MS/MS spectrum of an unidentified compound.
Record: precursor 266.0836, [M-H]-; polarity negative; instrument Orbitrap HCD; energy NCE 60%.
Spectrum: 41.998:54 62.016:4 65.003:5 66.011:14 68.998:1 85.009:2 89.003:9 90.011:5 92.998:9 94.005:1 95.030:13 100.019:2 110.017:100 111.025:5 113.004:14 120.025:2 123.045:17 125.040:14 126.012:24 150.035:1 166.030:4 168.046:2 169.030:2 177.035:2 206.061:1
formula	C13H14FNO4
smiles	COc1cc(C(=O)N2CCC(C(=O)O)C2)ccc1F
